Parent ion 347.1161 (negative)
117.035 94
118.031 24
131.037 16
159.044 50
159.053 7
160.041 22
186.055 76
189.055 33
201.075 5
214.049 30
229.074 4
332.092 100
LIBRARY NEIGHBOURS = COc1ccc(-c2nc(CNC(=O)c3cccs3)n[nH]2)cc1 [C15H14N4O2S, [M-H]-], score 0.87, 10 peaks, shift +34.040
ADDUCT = [M-H]-
FORMULA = C19H16N4O3
SMILES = c1c(C(=O)NCc2n[nH]c(-c3ccc(OC)cc3)n2)oc2ccccc12
INSTRUMENT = Bruker timsTOF Pro 2
COLLISION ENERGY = 40 eV
CCS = 194.4
